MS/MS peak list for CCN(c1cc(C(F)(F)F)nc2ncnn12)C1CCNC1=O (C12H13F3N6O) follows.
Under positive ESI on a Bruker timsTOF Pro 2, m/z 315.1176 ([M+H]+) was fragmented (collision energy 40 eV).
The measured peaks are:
strong (>30%): 230.0654
medium (5-30%): 203.0548 204.0502 216.0502 232.0814 287.0870 315.1185
weak (<5%): 184.0441 258.0968
Collision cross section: 164.3
